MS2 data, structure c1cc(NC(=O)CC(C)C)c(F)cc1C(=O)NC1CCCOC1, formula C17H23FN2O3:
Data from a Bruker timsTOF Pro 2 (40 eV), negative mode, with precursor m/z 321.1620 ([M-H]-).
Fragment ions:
174.0928|1.00
301.1563|0.38
131.0370|0.09
158.0616|0.04
110.0411|0.02
